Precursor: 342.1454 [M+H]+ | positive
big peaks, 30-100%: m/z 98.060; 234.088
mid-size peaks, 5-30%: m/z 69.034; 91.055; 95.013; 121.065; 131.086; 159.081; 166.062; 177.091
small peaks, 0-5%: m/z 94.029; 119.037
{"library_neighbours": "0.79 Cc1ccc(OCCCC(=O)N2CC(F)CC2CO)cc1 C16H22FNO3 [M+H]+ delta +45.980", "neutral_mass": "341.1376", "formula": "C18H19N3O4", "smiles": "n1c(CNC(=O)CCCOc2ccccc2C)noc1-c1ccco1", "instrument": "Bruker timsTOF Pro 2", "collision_energy": "20/40/60 eV combined", "ccs": "181.1"}
